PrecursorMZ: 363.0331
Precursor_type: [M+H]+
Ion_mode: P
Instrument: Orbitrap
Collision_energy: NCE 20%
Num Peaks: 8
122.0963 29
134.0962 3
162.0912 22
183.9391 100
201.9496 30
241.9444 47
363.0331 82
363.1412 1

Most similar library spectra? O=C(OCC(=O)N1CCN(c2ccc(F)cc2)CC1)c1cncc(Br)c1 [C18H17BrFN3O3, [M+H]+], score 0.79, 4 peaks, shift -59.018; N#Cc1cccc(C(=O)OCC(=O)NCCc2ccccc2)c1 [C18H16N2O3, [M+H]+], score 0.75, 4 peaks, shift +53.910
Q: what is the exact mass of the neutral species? 362.0266
So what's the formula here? C16H15BrN2O3
Which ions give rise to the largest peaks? 241.9444 C8H5BrNO3+, 201.9496 C6H5BrNO2+, 183.9391 C6H3BrNO+, 162.0912 C10H12NO+, 122.0963 C8H12N+
Annotation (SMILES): Cc1cccc(N(C)C(=O)COC(=O)c2cncc(Br)c2)c1
